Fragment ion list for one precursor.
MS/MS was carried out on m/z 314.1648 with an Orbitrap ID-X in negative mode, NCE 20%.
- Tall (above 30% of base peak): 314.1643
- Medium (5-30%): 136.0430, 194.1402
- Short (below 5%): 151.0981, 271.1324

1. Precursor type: [M-H]-
2. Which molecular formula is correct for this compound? C13H25N5O2S
3. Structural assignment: CCCCS(=O)(=O)NCCNc1cc(NCC)nc(C)n1
